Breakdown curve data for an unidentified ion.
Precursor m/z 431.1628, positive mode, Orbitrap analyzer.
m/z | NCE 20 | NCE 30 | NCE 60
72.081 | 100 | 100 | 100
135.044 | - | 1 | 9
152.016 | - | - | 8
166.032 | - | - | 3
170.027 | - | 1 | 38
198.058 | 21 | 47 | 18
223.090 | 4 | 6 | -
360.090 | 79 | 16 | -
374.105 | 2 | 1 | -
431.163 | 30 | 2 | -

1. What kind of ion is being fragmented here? [M+H]+
2. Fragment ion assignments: 360.090 C18H18NO5S+, 198.058 C9H12NO2S+, 170.027 C7H8NO2S+, 72.081 C4H10N+
3. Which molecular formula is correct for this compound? C22H26N2O5S
4. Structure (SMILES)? C1Oc2ccc(CC(=O)Nc3sc4c(c3C(=O)OCC)CCN(C(C)C)C4)cc2O1
